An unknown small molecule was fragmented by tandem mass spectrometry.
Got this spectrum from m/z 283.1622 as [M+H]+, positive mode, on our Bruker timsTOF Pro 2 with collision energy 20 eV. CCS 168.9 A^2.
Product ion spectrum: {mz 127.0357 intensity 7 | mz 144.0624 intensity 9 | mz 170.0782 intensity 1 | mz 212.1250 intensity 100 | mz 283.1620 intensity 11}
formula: C15H20F2N2O
smiles: CNCC(=O)N(Cc1cc(F)ccc1F)C1CCCC1
